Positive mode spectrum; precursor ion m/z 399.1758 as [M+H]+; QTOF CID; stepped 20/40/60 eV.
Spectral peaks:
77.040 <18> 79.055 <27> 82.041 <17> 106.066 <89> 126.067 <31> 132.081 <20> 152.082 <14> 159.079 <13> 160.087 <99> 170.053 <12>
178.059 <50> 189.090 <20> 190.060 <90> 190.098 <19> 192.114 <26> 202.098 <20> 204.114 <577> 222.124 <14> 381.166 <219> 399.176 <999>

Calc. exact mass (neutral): 398.1678. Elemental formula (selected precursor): C17H22F3N6O2+. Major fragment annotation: 381.166 C17H20F3N6O+; 190.060 C7H7F3N3+; 178.059 C6H7F3N3+; 160.087 C9H10N3+. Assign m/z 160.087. C9H10N3+. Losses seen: H2O (water) to 381.166. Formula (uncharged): C17H21F3N6O2. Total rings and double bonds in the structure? 9. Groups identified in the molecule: alcohol, aniline nitrogen, trifluoromethyl. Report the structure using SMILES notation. Cc1cc(C(F)(F)F)c(NCC2CC(c3nnc4n3CCOC4)CC2O)nn1.
